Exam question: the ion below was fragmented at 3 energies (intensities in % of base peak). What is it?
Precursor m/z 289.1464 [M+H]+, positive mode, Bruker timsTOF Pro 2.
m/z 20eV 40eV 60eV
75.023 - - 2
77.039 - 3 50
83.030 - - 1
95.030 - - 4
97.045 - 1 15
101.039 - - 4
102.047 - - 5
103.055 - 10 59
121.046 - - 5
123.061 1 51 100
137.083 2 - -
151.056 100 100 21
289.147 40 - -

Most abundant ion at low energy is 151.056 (C9H8FO+); at high energy it is 123.061 (C8H8F+).
Formula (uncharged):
C15H17FN4O
Exam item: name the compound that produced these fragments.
3-[1-(4-fluoro-3,5-dimethylbenzoyl)pyrrolidin-3-yl]-4H-1,2,4-triazole
Proposed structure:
Fc1c(C)cc(C(=O)N2CCC(c3nnc[nH]3)C2)cc1C
